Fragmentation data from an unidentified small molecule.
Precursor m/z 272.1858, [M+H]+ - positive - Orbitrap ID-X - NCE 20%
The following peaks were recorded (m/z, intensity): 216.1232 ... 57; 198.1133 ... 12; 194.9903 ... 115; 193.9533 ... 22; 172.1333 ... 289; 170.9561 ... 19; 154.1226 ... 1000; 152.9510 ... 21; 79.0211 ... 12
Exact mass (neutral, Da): 271.1784. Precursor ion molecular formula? C14H26NO4+. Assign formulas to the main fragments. 216.1232 C10H18NO4+, 172.1333 C9H18NO2+, 154.1226 C9H16NO+. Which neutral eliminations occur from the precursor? C4H8 (butene) to 216.1232, C5H8O2 (C5H8O2 (Boc group as isobutene + CO2)) to 172.1333. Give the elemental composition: C14H25NO4. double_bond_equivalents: 3. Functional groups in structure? carboxylic acid; carbamate. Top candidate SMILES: CC(C)(C)OC(=O)NCC1(CC(=O)O)CCCCC1.
